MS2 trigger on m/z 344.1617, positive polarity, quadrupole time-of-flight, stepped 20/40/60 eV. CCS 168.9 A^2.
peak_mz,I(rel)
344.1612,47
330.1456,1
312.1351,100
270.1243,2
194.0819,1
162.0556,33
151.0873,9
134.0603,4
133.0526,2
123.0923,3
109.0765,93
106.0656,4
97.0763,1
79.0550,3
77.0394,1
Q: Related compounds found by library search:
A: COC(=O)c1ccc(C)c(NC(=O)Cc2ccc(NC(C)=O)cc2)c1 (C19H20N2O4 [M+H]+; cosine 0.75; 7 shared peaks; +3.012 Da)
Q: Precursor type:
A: [M+H]+
Q: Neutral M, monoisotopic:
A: 343.1532
Q: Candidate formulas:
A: C18H21N3O4 (+3.5 ppm), C13H19F2N7O2 (-7.0 ppm), C12H26ClN3O6 (+9.9 ppm); 50 CHNOPSFCl formulas within 10 ppm
Q: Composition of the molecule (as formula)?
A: C18H21N3O4
Q: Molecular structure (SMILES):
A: COC(=O)c1cccc2c1OCCN2C(=O)CCc1cnn(C)c1C
